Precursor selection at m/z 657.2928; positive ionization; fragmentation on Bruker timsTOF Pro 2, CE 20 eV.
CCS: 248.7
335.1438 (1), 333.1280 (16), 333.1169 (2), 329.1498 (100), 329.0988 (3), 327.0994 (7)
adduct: [2M+H]+
neutral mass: 328.1423
formula: C18H20N2O4
fragments: 329.1498 C18H21N2O4+
rdbe: 10
